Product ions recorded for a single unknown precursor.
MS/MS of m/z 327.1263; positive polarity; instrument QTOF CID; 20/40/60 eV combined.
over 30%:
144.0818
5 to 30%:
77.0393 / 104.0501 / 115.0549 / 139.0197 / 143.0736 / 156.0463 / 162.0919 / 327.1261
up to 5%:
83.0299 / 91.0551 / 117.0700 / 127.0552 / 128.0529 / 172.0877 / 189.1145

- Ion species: [M+H]+
- Give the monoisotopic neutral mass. 326.1179
- Write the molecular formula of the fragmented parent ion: C17H16FN4O2+
- Which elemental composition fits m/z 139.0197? C7H4FO2+
- Which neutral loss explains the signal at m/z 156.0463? C10H9N3
- Which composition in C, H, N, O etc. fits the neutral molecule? C17H15FN4O2
- Can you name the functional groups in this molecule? amide, phenol, benzene ring, aryl fluoride
- Which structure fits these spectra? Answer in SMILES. CC(NC(=O)c1ccc(O)cc1F)c1cn(-c2ccccc2)nn1
